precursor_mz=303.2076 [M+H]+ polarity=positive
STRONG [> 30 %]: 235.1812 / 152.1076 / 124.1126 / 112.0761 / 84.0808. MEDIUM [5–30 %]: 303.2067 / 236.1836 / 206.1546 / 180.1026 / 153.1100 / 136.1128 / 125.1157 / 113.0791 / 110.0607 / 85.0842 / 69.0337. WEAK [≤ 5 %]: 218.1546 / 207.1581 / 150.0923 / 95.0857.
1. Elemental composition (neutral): C18H26N2O2
2. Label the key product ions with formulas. 235.1812 C14H23N2O+; 112.0761 C6H10NO+; 84.0808 C5H10N+
3. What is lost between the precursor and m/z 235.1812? C4H4O
4. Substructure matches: amide, piperidine, pyrrolidine
5. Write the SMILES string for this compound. O=C(C1CC1)N1CCCC(C(=O)N2CC3CC=CCC3C2)C1
6. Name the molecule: 2-(1-cyclopropanecarbonylpiperidine-3-carbonyl)-2,3,3a,4,7,7a-hexahydro-1H-isoindole
7. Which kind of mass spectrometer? Bruker timsTOF Pro 2
8. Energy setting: 40 eV
9. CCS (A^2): 173.9
